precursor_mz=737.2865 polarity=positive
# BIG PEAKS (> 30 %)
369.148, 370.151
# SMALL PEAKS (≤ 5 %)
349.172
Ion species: [2M+H]+
Which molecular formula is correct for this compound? C20H21ClN4O
Proposed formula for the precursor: C40H43Cl2N8O2+
Which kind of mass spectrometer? Bruker timsTOF Pro 2
Which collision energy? 20 eV
CCS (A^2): 259.8
